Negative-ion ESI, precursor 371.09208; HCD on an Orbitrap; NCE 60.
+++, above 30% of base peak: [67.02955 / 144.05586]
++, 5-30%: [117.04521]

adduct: [M+HCOO]-
formula: C17H15ClN4O
fragments: 117.04521 C7H5N2-, 67.02955 C3H3N2-
rdbe: 12
smiles: CC(NC(=O)c1ccc(-n2cccn2)nc1)c1ccc(Cl)cc1
name: N-[1-(4-chlorophenyl)ethyl]-6-(1H-pyrazol-1-yl)nicotinamide
